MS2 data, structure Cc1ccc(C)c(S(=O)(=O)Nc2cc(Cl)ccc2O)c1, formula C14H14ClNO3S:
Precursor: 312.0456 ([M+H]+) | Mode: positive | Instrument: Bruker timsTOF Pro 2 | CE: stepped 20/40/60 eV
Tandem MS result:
strong (>30%): 105.0702 [C8H9+] 143.0141 152.0586
medium (5-30%): 77.0384 [C6H5+] 79.0545 80.0496 [C5H6N+] 97.0285 103.0552 [C8H7+] 142.0057 [C6H5ClNO+] 151.0511
weak (<5%): 95.0490 [C6H7O+] 114.0088 [C5H5ClN+] 169.0316 [C8H9O2S+]
